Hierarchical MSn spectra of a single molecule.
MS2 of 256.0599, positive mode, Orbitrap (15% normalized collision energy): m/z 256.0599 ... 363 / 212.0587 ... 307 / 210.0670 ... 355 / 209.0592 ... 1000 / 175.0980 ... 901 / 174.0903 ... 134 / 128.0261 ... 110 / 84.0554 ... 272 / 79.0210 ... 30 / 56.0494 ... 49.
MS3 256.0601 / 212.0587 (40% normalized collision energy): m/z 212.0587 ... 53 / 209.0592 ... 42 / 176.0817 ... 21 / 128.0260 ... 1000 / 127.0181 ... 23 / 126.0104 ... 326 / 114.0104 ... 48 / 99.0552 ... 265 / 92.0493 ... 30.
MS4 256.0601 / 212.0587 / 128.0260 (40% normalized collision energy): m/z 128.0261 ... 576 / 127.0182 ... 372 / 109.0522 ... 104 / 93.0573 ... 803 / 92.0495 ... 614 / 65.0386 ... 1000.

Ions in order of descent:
C9H11ClN5O2+, minus N2O gives C9H11ClN3O+, minus C3H4N2O gives C6H7ClN+
Adduct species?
[M+H]+
From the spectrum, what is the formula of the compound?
C9H10ClN5O2
Superclass/class:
Organonitrogen compounds / Guanidines
Proposed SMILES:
O=[N+]([O-])NC1=NCCN1Cc1ccc(Cl)nc1
Name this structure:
Imidacloprid
